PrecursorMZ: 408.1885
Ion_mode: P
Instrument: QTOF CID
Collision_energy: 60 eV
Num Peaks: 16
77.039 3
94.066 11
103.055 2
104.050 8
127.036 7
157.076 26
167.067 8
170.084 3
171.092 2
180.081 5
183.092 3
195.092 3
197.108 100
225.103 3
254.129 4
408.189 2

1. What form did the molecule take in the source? [M+H]+
2. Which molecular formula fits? C24H23F2N3O
3. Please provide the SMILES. CC1c2cc(F)cc(F)c2CCN1C(=O)C1CCn2c(cnc2-c2ccccc2)C1
